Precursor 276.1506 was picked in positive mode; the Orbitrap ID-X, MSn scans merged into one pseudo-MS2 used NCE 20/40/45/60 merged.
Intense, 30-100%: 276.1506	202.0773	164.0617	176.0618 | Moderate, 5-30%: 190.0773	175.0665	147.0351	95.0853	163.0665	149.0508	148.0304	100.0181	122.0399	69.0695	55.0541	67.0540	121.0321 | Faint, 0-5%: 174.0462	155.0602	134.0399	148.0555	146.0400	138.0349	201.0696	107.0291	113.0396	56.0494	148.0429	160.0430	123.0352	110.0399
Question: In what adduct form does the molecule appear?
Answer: [M+H]+
Question: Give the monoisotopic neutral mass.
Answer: 275.1434
Question: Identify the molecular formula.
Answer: C15H18FN3O
Question: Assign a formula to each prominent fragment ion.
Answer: 202.0773 C11H9FN3+; 190.0773 C10H9FN3+; 176.0618 C9H7FN3+; 175.0665 C10H8FN2+; 164.0617 C8H7FN3+
Question: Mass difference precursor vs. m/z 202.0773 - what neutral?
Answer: C4H10O
Question: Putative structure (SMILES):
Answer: CC1(C)CCC(CNc2ncnc3ccc(F)cc23)O1
